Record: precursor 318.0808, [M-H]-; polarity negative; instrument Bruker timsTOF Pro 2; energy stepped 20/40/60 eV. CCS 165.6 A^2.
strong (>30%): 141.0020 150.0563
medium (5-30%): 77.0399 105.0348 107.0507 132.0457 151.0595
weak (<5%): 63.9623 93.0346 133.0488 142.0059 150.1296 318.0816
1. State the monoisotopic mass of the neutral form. 319.0878
2. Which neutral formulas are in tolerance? C16H17NO4S (+0.8 ppm), C11H15ClF5N3 (+1.9 ppm), C14H16F3NO2S (+8.4 ppm); 57 CHNOPSFCl formulas within 10 ppm
3. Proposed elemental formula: C16H17NO4S
4. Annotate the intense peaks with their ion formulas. 150.0563 C8H8NO2-; 141.0020 C6H5O2S-; 132.0457 C8H6NO-
5. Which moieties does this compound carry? amide, sulfone, phenol, benzene ring
6. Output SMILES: Cc1ccc(C(=O)NCCS(=O)(=O)c2ccccc2)c(O)c1
